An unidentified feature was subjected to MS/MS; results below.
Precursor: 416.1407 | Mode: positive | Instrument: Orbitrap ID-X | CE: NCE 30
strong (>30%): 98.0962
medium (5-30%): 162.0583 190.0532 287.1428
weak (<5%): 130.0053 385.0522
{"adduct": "[M+H]+", "formula": "C18H26ClN3O4S", "groups": "amide, sulfonamide, pyridine, piperidine, aryl chloride", "smiles": "CS(=O)(=O)N1CCC(C(=O)N2CCC(COc3ccncc3Cl)CC2)CC1"}
